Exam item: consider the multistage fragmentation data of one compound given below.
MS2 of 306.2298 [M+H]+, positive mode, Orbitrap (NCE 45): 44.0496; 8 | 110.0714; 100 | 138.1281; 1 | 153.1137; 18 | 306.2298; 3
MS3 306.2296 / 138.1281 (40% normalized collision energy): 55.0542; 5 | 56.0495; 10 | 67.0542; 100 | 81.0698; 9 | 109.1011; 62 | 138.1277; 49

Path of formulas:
C16H28N5O+, minus C7H12N4O gives C9H16N+
- Formula: C16H27N5O
- Propose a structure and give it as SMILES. CN(Cc1nnc2n1CCC2)C(=O)NC1CCCCCCC1
